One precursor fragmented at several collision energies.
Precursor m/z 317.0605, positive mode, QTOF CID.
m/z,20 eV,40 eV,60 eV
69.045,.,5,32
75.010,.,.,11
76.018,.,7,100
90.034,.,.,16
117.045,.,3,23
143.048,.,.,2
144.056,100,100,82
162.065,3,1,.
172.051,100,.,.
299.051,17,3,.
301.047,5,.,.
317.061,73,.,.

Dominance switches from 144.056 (C8H6N3+) to 76.018 (C5H2N+) across the collision energy range.
adduct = [M+H]+
fragments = 299.051 C15H9ClFN4+; 172.051 C9H6N3O+; 144.056 C8H6N3+; 90.034 C6H4N+; 76.018 C5H2N+; 69.045 C3H5N2+
formula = C15H10ClFN4O
smiles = O=C(Nc1cc(F)cc(Cl)c1)c1cc(-n2cccn2)ccn1
